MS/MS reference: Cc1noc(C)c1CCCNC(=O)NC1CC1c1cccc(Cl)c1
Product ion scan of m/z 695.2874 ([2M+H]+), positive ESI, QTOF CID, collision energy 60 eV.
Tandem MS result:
116.0619 5%; 125.0149 8%; 151.0314 27%; 155.1203 6%; 168.0582 100%; 181.0977 38%
Ion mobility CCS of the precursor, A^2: 256.8
